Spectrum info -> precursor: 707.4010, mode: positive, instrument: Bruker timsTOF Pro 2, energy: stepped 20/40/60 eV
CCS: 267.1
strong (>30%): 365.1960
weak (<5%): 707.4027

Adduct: [2M+Na]+
Formula: C19H26N4O2
